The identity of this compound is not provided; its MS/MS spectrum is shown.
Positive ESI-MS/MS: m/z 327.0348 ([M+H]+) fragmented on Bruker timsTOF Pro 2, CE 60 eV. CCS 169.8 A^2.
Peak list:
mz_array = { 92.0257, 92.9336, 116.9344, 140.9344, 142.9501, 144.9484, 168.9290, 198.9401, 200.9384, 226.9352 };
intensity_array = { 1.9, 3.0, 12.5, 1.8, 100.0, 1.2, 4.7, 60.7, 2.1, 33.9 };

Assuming [M+H]+, what neutral mass results? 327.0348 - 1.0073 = 326.0275 Da.
Elemental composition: C13H15BrN2O3, +2.8 ppm, RDBE 7.
So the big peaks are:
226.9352 C8H4BrO3+, loss of C5H12N2
198.9401 C7H4BrO2+, loss of C6H12N2O
168.9290 C6H2BrO+, loss of C7H14N2O2
142.9501 C5H4Br+, loss of C8H12N2O3
Confirmed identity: 1-[1-(7-bromo-1,3-dioxaindane-5-carbonyl)pyrrolidin-3-yl]methanamine, C13H15BrN2O3, NCC1CCN(C(=O)c2cc(Br)c3c(c2)OCO3)C1
